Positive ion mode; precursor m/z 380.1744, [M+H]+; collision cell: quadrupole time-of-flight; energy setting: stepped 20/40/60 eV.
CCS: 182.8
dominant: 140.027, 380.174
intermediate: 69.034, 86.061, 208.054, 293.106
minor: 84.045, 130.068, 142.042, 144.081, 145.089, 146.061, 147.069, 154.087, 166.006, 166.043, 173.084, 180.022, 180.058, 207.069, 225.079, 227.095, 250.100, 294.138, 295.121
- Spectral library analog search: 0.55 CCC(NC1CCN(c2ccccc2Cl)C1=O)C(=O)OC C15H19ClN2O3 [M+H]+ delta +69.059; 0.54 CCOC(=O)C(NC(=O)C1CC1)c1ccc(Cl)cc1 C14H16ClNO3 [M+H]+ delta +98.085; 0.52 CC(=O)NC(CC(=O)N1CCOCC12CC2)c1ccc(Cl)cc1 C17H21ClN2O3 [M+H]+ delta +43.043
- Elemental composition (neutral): C19H26ClN3O3
- Does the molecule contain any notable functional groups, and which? amide, tertiary amine, benzene ring, morpholine, aryl chloride
- Structure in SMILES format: O=C(CCCNC(=O)C1CC1)Nc1ccc(Cl)c(CN2CCOCC2)c1
